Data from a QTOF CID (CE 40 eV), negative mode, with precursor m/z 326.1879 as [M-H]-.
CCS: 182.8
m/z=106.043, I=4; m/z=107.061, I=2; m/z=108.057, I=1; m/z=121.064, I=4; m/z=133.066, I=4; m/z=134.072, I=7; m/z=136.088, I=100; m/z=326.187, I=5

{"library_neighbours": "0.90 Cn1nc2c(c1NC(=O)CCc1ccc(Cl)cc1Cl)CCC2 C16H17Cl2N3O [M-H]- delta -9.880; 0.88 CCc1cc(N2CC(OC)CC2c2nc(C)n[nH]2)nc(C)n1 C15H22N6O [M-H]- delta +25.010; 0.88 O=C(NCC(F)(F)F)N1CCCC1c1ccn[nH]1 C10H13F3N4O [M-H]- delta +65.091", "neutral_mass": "327.1947", "candidate_formulas": "C19H25N3O2 (+1.5 ppm), C11H30ClN7S (-6.2 ppm), C14H23F2N7 (-9.5 ppm); 27 CHNOPSFCl formulas within 10 ppm", "formula": "C19H25N3O2", "precursor_ion": "C19H24N3O2-", "smiles": "c1ccc(CC(C)CC(=O)Nc2c3c(nn2C)CCC3)cc1OC", "name": "4-(3-methoxyphenyl)-3-methyl-N-{2-methyl-2H,4H,5H,6H-cyclopenta[c]pyrazol-3-yl}butanamide"}
